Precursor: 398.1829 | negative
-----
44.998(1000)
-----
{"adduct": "[M+HCOO]-", "formula": "C19H23N5O2", "groups": "amide, pyridine, piperidine, imidazole", "smiles": "CC(C)c1noc2nc(C)cc(C(=O)N3CCCC(n4ccnc4)C3)c12", "instrument": "Orbitrap ID-X", "collision_energy": "NCE 60"}
